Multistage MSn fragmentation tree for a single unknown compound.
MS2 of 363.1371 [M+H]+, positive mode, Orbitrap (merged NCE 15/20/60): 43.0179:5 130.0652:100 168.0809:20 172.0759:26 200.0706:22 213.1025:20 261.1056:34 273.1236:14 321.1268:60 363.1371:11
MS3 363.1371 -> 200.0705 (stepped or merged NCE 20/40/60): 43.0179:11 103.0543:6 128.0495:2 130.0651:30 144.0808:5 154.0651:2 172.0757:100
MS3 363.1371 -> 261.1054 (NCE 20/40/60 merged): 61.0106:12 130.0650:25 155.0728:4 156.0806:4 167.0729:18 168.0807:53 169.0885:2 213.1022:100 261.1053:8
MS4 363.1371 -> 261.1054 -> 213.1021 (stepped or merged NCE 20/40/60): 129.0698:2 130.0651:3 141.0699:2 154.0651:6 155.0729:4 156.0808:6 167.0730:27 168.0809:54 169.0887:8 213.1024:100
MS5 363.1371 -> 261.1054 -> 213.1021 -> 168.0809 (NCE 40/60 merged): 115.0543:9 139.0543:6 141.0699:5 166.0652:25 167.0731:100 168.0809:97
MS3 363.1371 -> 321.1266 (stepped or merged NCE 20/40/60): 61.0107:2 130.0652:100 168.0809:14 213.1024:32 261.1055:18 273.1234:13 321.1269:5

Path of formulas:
C18H23N2O4S+ -(C6H13NO2S)-> C12H10NO2+
C18H23N2O4S+ -(C4H6O3)-> C14H17N2OS+ -(CH4S)-> C13H13N2O+ -(CH3NO)-> C12H10N+
C18H23N2O4S+ -(C2H2O)-> C16H21N2O3S+
Formula	C18H22N2O4S
Class	Amino acids, peptides, and analogues
Smiles	COC(=O)C(CCSC)NC(=O)Cn1cc(C(C)=O)c2ccccc21
